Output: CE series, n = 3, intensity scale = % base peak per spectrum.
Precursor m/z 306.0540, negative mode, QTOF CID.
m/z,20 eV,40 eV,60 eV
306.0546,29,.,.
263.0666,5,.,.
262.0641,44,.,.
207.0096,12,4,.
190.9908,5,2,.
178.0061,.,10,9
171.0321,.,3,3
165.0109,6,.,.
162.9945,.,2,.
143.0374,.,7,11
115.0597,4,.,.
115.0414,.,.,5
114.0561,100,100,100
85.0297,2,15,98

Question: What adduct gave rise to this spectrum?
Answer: [M-H]-
Question: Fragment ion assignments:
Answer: 262.0641 C14H13ClNO2-, 143.0374 C9H5NO-, 114.0561 C5H8NO2-, 85.0297 C4H5O2-
Question: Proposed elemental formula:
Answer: C15H14ClNO4
Question: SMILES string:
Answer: c1cc(Cl)cc2occ(CC(=O)N3CC(C)(C(=O)O)C3)c12
Question: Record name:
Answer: 1-[2-(6-chloro-1-benzofuran-3-yl)acetyl]-3-methylazetidine-3-carboxylic acid
